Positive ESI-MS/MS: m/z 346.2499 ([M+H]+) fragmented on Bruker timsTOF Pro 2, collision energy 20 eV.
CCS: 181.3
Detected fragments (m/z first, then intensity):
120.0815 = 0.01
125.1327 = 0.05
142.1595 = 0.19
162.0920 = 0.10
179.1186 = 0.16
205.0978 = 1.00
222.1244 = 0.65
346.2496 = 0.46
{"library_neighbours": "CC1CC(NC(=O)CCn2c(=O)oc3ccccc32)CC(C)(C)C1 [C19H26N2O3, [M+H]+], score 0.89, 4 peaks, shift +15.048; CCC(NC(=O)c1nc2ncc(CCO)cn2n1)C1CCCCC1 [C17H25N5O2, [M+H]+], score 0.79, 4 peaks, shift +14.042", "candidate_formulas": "C13H31N9S (+0.9 ppm), C20H31N3O2 (+2.9 ppm), C17H32F5N (-8.3 ppm), C25H31N (-8.8 ppm); 14 CHNOPSFCl formulas within 10 ppm", "formula": "C20H31N3O2", "fragments": "222.1244 C11H16N3O2+; 205.0978 C11H13N2O2+; 179.1186 C10H15N2O+; 162.0920 C10H12NO+; 142.1595 C9H20N+; 125.1327 C9H17+", "groups": "amide, urea, benzene ring", "name": "N-[4-(2-{[(2,4,4-trimethylcyclohexyl)carbamoyl]amino}ethyl)phenyl]acetamide", "smiles": "CC(=O)Nc1ccc(CCNC(=O)NC2CCC(C)(C)CC2C)cc1"}
